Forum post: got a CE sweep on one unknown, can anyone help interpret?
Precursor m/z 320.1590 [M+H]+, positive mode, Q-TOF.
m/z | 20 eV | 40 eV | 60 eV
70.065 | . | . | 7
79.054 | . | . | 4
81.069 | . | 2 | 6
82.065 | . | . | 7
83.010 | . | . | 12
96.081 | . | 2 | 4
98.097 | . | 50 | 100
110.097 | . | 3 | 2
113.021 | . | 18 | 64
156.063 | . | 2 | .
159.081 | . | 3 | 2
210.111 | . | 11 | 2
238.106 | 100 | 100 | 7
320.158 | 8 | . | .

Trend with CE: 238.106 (C10H15F3NO2+) dominant early, 98.097 (C6H12N+) dominant late.
{"formula": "C14H20F3N3O2", "smiles": "Cc1cnn(CC2CCCCN2C(=O)COCC(F)(F)F)c1"}
